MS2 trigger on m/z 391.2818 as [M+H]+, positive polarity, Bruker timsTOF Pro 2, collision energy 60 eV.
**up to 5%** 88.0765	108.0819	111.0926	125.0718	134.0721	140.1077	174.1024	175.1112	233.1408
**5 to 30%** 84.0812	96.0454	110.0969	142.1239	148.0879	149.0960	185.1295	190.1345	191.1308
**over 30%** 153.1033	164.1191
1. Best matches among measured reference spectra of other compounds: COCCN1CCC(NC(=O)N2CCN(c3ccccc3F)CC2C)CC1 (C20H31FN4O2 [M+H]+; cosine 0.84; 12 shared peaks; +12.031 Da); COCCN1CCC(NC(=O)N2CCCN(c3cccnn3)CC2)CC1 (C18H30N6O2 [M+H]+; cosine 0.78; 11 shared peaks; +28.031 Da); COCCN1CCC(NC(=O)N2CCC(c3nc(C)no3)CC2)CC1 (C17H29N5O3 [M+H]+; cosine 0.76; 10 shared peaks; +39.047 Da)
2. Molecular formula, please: C20H34N6O2
3. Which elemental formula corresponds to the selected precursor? C20H35N6O2+
4. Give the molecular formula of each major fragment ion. 185.1295 C9H17N2O2+; 164.1191 C9H14N3+; 153.1033 C8H13N2O+
5. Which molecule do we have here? N-[1-(2-methoxyethyl)piperidin-4-yl]-4-[4-(propan-2-yl)pyrimidin-2-yl]piperazine-1-carboxamide
6. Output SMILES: COCCN1CCC(NC(=O)N2CCN(c3nccc(C(C)C)n3)CC2)CC1
